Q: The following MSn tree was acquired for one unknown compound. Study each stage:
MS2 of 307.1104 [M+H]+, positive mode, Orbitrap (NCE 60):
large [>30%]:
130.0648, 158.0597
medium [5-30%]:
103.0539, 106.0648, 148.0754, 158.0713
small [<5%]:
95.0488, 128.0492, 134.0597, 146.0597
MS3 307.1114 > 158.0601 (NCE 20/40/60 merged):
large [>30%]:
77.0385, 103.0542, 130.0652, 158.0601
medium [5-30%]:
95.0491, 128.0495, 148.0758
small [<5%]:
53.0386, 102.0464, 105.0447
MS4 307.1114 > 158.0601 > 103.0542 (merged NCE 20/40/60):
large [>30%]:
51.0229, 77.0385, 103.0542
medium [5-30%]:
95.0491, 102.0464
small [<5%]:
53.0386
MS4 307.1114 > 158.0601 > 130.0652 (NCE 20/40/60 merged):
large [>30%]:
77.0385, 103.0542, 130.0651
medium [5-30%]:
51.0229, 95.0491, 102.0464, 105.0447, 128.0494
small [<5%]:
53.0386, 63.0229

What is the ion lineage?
C15H19N2O3S+ -(C5H11NO2S)-> C10H8NO+ -(C2HNO)-> C8H7+
C15H19N2O3S+ -(C5H11NO2S)-> C10H8NO+ -(CO)-> C9H8N+
Question: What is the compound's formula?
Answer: C15H18N2O3S
Question: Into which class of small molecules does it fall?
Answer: Carboxylic acids and derivatives
Question: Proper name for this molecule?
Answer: EiM08-36790
Question: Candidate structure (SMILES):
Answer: CSCCC(NC(=O)c1ccc2ccn(C)c2c1)C(=O)O
